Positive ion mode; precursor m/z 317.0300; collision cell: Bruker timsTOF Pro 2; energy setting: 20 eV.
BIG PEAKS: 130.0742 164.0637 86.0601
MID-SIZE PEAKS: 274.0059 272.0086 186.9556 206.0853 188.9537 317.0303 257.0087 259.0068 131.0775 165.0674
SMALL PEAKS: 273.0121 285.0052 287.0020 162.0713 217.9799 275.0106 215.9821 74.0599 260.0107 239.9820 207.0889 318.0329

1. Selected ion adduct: [M+H-CH3OH]+
2. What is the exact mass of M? 348.0485
3. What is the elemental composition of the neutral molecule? C13H18BrFN2O3
4. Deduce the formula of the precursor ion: C12H15BrFN2O2+
5. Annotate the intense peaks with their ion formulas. 272.0086 C11H12BrFNO+; 206.0853 C11H11FN2O+; 186.9556 C7H5BrF+; 130.0742 C5H10N2O2+; 86.0601 C4H8NO+
6. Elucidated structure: COC(CN(CC(N)=O)Cc1cc(Br)ccc1F)OC
